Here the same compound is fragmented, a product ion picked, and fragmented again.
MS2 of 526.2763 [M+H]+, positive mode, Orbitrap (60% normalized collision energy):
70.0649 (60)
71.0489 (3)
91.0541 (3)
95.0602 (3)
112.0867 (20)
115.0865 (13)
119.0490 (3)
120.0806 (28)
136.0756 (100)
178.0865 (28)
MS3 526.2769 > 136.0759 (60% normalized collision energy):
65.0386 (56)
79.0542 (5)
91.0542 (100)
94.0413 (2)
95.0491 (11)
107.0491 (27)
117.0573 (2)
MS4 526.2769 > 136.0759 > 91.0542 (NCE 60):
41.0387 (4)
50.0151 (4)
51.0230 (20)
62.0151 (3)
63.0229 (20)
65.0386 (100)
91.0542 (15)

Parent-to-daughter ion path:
C26H36N7O5+ -(C18H26N6O4)-> C8H10NO+ -(CH3NO)-> C7H7+
Formula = C26H35N7O5
Smiles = CC(=O)NC(Cc1ccc(O)cc1)C(=O)NC(CCCN=C(N)N)C(=O)NC(Cc1ccccc1)C(N)=O
Name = DTP3
